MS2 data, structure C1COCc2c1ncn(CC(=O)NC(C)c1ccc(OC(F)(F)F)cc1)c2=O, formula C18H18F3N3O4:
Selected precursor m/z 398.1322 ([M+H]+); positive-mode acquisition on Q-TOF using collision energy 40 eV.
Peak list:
HIGH (30-100%): 368.122 [C17H17F3N3O3+]	189.053 [C9H8F3O+]	153.066 [C7H9N2O2+]
MID (5-30%): 398.133 [C18H19F3N3O4+]	210.088	180.077 [C8H10N3O2+]	123.056	103.055 [C8H7+]
Collision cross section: 193.1
